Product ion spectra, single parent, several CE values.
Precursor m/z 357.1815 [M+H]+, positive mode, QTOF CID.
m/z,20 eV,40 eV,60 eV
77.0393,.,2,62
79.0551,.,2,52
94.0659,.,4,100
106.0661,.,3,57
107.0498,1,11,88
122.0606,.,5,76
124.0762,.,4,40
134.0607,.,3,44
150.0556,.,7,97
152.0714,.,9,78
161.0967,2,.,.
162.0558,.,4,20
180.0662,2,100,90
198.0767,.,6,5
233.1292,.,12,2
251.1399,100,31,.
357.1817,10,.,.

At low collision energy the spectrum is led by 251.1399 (C13H19N2O3+); at high energy, 94.0659 (C6H8N+) takes over.
Dominant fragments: 251.1399 C13H19N2O3+, 233.1292 C13H17N2O2+, 180.0662 C9H10NO3+, 162.0558 C9H8NO2+, 152.0714 C8H10NO2+, 150.0556 C8H8NO2+, 134.0607 C8H8NO+, 124.0762 C7H10NO+. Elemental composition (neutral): C20H24N2O4. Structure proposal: CC1(C)CN(C(=O)c2coc(C3CCOCC3)n2)Cc2ccccc2O1.
